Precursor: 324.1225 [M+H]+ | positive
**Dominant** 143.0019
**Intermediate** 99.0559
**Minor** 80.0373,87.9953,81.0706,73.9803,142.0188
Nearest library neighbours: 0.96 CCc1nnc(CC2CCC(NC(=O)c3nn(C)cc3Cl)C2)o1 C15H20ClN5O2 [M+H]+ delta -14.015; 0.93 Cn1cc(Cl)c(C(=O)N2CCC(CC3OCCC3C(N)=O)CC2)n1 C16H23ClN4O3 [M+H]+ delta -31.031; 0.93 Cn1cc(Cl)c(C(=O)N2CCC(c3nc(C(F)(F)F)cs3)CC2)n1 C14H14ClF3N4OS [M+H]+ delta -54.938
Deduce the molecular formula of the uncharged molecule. C14H18ClN5O2
MS2 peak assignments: 143.0019 C5H4ClN2O+, 99.0559 C4H7N2O+, 80.0373 C4H4N2+
Putative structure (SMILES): c1(CC2CCC(NC(=O)c3nn(C)cc3Cl)C2)nnc(C)o1
Instrument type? Bruker timsTOF Pro 2
CE: 60 eV
Collision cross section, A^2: 172.2
